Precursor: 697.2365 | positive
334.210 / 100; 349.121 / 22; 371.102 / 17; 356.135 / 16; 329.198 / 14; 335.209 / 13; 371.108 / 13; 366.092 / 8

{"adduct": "[2M+H]+", "formula": "C17H20N2O4S", "instrument": "Bruker timsTOF Pro 2", "collision_energy": "20 eV", "ccs": "244.2"}
